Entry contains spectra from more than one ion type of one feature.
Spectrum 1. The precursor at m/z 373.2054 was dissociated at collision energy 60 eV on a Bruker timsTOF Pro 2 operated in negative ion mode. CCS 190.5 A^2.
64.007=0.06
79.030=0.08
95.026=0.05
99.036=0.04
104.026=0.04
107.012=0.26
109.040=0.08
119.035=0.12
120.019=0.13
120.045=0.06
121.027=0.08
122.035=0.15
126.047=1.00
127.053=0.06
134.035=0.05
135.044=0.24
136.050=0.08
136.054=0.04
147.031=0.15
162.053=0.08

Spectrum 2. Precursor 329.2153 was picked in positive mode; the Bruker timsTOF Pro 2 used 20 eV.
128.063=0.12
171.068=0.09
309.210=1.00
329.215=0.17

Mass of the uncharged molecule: 328.2072 from 373.2054 as [M+HCOO]-; 328.2080 from 329.2153 as [M+H]+.
Q: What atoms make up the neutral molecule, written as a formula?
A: C16H26F2N4O
Q: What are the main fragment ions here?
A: from the [M+H]+ precursor, 309.210 C16H26FN4O+; 171.068 C6H8FN4O+
Q: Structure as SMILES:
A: CC1CCC(C)(CNC(=O)Nc2cnn(C)c2C(F)F)C1(C)C
Q: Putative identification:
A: 1-[5-(difluoromethyl)-1-methyl-1H-pyrazol-4-yl]-3-{[(1R,3S)-1,2,2,3-tetramethylcyclopentyl]methyl}urea
